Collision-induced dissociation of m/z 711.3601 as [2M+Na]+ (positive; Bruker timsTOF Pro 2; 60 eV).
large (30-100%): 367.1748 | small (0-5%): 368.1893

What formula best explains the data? C18H24N4O3
Best-matching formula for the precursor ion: C36H48N8NaO6+
Give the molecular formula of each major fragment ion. 367.1748 C18H24N4NaO3+
